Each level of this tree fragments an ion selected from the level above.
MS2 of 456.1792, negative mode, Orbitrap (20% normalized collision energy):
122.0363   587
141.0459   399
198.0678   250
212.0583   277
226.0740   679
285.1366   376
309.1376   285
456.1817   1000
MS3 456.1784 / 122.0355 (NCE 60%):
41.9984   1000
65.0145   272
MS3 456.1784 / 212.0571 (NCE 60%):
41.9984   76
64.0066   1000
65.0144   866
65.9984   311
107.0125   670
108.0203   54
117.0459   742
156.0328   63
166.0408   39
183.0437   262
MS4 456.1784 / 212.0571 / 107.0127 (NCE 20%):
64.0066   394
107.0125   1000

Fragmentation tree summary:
C24H22N7O3-, minus C14H16N2O2 gives C10H6N5O-
Which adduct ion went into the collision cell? [M-H]-. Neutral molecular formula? C24H23N7O3. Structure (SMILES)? O=C(Cn1cnc2c(nnn2-c2ccccc2)c1=O)NCc1ccccc1CN1CCCC1=O.
